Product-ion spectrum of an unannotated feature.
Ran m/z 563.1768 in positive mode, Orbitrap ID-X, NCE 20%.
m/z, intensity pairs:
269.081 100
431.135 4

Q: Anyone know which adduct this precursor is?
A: [M+H]+
Q: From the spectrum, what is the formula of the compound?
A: C27H30O13
Q: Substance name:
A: Glycyroside
Q: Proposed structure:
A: COc1ccc(-c2coc3cc(OC4OC(CO)C(O)C(O)C4OC4OCC(O)(CO)C4O)ccc3c2=O)cc1
Q: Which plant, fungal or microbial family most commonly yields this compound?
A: Fabaceae
